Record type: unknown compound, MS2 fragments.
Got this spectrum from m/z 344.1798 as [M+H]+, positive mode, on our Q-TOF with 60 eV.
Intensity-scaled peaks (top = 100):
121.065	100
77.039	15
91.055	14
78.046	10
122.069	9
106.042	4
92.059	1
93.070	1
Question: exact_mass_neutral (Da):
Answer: 343.1718
Question: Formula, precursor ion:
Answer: C19H26N3OS+
Question: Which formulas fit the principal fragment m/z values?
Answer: 121.065 C8H9O+; 91.055 C7H7+; 77.039 C6H5+
Question: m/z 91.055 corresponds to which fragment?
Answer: C7H7+
Question: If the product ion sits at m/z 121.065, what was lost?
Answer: C11H17N3S
Question: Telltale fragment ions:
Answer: 121.065 = methoxybenzyl, 91.055 = benzyl/tropylium, 77.039 = phenyl
Question: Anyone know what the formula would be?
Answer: C19H25N3OS
Question: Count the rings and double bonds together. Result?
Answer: 9
Question: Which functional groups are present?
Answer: methoxy; secondary amine; tertiary amine; benzene ring; piperidine; thiazole
Question: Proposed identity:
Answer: N-[(4-methoxyphenyl)methyl]-N-[(1,3-thiazol-2-yl)methyl]-6-azaspiro[2.5]octan-1-amine
Question: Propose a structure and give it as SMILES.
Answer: C1CNCCC12CC2N(Cc1ccc(OC)cc1)Cc1nccs1
